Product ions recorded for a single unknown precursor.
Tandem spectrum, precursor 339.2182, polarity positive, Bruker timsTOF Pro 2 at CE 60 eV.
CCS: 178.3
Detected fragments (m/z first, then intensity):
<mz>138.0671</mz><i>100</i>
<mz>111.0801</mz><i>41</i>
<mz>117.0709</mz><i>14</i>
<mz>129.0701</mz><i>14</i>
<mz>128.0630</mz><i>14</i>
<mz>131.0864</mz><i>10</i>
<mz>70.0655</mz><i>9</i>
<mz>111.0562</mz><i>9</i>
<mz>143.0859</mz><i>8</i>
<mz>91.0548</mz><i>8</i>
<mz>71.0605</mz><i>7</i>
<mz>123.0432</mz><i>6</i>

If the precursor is [M+H]+, then M = 339.2182 - 1.0073 = 338.2109 Da.
25 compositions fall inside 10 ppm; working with C20H26N4O (+0.8 ppm; RDBE 10).
Interpretation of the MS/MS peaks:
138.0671 C6H8N3O+, loss of C14H19N
131.0864 C10H11+, loss of C10H16N4O
129.0701 C10H9+, loss of C10H18N4O
128.0630 C10H8+, loss of C10H19N4O
117.0709 C9H9+, loss of C11H18N4O
Pretty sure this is 1,3-dimethyl-4-[2-(1,2,3,4-tetrahydronaphthalen-1-yl)pyrrolidine-1-carbonyl]-1H-pyrazol-5-amine, C20H26N4O, SMILES Cc1nn(C)c(N)c1C(=O)N1CCCC1C1CCCc2ccccc21.
